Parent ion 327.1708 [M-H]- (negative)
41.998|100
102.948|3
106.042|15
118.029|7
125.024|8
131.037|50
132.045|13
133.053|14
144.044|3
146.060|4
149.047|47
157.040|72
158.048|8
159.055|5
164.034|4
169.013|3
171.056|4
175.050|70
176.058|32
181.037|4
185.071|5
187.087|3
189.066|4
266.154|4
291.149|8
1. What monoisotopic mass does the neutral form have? 328.1787
2. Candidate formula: C19H24N2O3
3. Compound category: Benzene and substituted derivatives / Benzoic acids and derivatives
4. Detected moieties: amide; phenol; alcohol; secondary amine; benzene ring
5. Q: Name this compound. labetalol
6. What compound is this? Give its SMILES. c1ccccc1CCC(C)NCC(O)c1ccc(O)c(C(N)=O)c1
7. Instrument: Orbitrap ID-X
8. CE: 60% (normalized)
